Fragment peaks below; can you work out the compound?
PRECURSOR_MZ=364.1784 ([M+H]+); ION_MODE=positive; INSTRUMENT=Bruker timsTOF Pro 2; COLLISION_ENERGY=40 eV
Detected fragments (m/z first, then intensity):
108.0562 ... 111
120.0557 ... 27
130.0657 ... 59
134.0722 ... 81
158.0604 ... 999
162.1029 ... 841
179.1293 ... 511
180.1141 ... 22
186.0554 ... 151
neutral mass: 363.1695
precursor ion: C20H22N5O2+
fragments: 179.1293 C9H15N4+; 162.1029 C9H12N3+; 158.0604 C10H8NO+
formula: C20H21N5O2
rdbe: 13
groups: amide, benzene ring, pyridine, piperidine
smiles: O=C(Cc1cc2ccccc2[nH]c1=O)NC1CCCN(c2cccnn2)C1
